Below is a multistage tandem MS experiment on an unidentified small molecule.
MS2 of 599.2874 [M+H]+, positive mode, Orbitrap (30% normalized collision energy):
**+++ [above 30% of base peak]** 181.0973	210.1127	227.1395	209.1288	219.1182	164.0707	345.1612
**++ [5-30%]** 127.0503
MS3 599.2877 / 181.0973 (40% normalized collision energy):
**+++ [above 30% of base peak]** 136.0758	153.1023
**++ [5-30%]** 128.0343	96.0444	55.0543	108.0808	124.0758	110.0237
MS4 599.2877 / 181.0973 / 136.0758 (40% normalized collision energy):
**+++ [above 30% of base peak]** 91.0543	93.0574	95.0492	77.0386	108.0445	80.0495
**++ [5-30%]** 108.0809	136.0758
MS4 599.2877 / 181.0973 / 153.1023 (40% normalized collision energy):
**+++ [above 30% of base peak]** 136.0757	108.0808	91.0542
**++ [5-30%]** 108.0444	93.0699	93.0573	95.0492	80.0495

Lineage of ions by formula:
C31H40FN4O7+, minus C22H27FN2O5 gives C9H13N2O2+, minus CH3NO gives C8H10NO+
C31H40FN4O7+, minus C22H27FN2O5 gives C9H13N2O2+, minus CO gives C8H13N2O+
Question: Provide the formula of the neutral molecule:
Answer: C31H39FN4O7
Question: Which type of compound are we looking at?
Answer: Organic acids and derivatives > Carboxylic acids and derivatives > Carboxylic acid derivatives
Question: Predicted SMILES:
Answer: CCOC(=O)C=CC(CC1CCNC1=O)NC(=O)C(CC(=O)C(NC(=O)c1cc(C)on1)C(C)C)Cc1ccc(F)cc1
Question: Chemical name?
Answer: Rupintrivir
